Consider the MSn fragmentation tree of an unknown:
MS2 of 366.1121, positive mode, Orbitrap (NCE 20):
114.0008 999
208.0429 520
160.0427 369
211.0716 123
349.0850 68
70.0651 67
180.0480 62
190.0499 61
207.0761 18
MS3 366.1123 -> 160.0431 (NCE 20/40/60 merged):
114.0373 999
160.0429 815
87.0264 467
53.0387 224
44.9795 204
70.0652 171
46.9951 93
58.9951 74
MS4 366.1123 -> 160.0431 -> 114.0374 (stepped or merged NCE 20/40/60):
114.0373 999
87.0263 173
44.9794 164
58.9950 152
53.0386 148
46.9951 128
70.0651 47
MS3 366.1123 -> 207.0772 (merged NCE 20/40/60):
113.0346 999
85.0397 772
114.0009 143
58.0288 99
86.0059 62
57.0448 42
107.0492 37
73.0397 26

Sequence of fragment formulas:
C16H20N3O5S+ -(C10H10N2O3)-> C6H10NO2S+ -(CH2O2)-> C5H8NS+
C16H20N3O5S+ -(C6H9NO2S)-> C10H11N2O3+
1. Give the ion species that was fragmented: [M+H]+
2. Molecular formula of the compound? C16H19N3O5S
3. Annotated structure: CC1(C)SC2C(NC(=O)C(N)c3ccc(O)cc3)C(=O)N2C1C(=O)O
4. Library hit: amoxicillin
